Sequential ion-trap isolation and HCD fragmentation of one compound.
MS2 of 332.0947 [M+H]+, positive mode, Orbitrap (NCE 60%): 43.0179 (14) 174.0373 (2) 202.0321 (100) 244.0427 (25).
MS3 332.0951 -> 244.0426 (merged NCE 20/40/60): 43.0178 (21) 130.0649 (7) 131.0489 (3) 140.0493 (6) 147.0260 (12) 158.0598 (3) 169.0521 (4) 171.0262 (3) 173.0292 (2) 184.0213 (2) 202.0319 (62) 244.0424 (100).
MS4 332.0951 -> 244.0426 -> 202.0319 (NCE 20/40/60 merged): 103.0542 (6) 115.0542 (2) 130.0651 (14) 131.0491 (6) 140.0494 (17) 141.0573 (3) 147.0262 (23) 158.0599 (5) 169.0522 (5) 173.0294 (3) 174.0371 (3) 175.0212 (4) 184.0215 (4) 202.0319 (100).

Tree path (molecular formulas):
C17H18NO4S+ -(C4H8O2)-> C13H10NO2S+ -(C2H2O)-> C11H8NOS+
Question: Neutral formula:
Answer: C17H17NO4S
Question: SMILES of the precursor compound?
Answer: CCOC(=O)c1c(NC(C)=O)sc(C(C)=O)c1-c1ccccc1
